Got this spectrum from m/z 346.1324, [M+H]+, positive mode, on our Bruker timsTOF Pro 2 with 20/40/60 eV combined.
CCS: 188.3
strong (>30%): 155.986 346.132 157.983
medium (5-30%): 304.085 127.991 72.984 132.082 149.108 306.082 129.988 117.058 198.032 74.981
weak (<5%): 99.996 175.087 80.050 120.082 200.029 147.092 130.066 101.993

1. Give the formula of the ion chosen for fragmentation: C18H21ClN3O2+
2. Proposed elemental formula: C18H20ClN3O2
3. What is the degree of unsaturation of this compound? 10
4. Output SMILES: CC(C)Oc1ncc(C(=O)N2CCCC2c2ccccn2)cc1Cl
